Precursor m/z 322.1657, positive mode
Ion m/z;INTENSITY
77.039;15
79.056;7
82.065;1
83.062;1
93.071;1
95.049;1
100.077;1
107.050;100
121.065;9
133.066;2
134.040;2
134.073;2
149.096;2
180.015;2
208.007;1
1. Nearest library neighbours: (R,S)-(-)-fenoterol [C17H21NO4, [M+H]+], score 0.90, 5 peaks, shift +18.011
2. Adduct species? [M+H]+
3. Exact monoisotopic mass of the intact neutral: 321.1576
4. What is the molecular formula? C17H23NO5
5. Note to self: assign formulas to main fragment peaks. 121.065 C8H9O+, 107.050 C7H7O+, 77.039 C6H5+
6. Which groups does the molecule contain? carboxylic acid; amide; phenol; benzene ring; morpholine
7. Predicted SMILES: CC(C)(Cc1ccc(O)cc1)C(=O)N1CCOC(C)(C(=O)O)C1
8. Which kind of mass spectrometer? Bruker timsTOF Pro 2
9. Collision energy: 60 eV
10. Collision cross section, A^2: 230.0
